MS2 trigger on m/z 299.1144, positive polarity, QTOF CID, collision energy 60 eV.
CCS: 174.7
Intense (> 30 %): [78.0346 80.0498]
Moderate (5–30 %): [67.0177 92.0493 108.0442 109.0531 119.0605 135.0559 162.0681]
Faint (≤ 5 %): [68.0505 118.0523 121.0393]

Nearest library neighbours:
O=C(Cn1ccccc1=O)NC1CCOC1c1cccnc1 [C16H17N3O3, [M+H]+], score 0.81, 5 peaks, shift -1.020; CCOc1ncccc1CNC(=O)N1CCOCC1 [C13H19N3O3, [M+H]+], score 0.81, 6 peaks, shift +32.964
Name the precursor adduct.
[M+H]+
Give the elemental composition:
C15H14N4O3
double_bond_equivalents:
11
Candidate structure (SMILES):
c1coc(-c2cc(NC(=O)c3ccn(C)c(=O)c3)n(C)n2)c1
Annotated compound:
N-[3-(furan-2-yl)-1-methyl-1H-pyrazol-5-yl]-1-methyl-2-oxo-1,2-dihydropyridine-4-carboxamide
